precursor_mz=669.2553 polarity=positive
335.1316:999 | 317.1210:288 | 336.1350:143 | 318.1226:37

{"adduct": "[2M+H]+", "neutral_mass": "334.1241", "formula": "C16H16F2N4O2", "rdbe": "10", "smiles": "O=C1CCC(NC(=O)c2ccn(-c3cc(F)cc(F)c3)n2)CCN1", "name": "1-(3,5-difluorophenyl)-N-(7-oxoazepan-4-yl)-1H-pyrazole-3-carboxamide", "instrument": "Bruker timsTOF Pro 2", "collision_energy": "20 eV", "ccs": "258.4"}
